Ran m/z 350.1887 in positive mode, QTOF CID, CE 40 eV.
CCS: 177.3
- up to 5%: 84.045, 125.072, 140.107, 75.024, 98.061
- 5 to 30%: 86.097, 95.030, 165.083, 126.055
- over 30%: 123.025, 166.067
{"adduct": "[M+H]+", "formula": "C18H24FN3O3", "smiles": "CC(C)CN1CC(C(=O)NCCNC(=O)c2ccccc2F)CC1=O"}
